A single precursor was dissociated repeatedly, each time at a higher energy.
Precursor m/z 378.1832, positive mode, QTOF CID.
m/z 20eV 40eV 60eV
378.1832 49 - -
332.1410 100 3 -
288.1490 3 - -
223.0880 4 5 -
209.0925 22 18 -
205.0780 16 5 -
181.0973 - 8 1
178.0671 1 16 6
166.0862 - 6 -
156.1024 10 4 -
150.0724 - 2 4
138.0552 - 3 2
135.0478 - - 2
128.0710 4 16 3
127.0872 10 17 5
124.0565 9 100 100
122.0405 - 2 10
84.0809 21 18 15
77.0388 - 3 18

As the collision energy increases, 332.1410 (C17H19FN3O3+) gives way to 124.0565 (C7H7FN+) as the dominant ion.
Q: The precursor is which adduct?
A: [M+H]+
Q: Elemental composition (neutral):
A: C19H24FN3O4
Q: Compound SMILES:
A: C1(NC(=O)C2CC(=O)N(c3ccccc3F)C2)CCN(C(=O)OCC)CC1
